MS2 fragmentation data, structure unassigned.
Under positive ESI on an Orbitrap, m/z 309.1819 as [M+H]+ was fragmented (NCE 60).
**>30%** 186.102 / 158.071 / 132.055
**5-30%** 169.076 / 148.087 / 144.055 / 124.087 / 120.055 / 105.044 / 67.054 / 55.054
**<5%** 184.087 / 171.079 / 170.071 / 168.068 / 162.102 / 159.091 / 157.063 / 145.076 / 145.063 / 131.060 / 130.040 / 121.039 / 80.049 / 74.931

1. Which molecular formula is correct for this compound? C17H20N6
2. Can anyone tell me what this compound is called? 2-{3-[methyl(5-methylpyrimidin-2-yl)amino]piperidin-1-yl}pyridine-3-carbonitrile
3. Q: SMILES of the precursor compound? Cc1cnc(N(C)C2CCCN(c3ncccc3C#N)C2)nc1
